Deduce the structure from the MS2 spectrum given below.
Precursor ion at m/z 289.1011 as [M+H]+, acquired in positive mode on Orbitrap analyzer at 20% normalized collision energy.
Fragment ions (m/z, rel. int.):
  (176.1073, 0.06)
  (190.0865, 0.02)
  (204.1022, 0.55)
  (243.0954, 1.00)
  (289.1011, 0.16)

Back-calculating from [M+H]+, 289.1011 - 1.0073 yields a neutral mass of 288.0938 Da.
Within 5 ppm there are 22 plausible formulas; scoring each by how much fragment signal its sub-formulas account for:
C10H19F2O5P 0.0 ppm, 61%
C9H15F3N2O5 +1.8 ppm, 61%
C15H16N2O2S +2.0 ppm, 100%
C14H18ClFO3 +3.4 ppm, 61%
C13H18FO4P +4.0 ppm, 61%
C15H16N2O2S accounts for m/z 204.1022 as C12H14NO2+, something the runner-up C10H19F2O5P cannot do.
Fragment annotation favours C15H16N2O2S, with a +2.0 ppm error and RDBE of 9.
Fragment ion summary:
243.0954 C14H15N2S+, loss of formic acid (or H2O + CO) (CH2O2)
204.1022 C12H14NO2+, loss of C3H3NS
176.1073 C11H14NO+, loss of C4H3NOS
Our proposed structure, C(c1nccs1)N1CCc2c(C)cccc2C1C(=O)O, matches the formula C15H16N2O2S.
